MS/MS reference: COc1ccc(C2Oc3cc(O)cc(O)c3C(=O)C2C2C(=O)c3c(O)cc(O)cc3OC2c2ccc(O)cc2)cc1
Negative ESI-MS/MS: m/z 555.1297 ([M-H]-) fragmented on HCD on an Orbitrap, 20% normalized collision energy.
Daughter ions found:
- +++ (above 30% of base peak): 125.024 [C6H5O3-]
- ++ (5-30%): 151.003 [C7H3O4-] / 429.096 [C25H17O7-] / 555.127 [C31H23O10-]
- + (below 5%): 229.049 [C13H9O4-] / 311.055 [C17H11O6-] / 325.069 [C18H13O6-] / 385.106 [C24H17O5-]
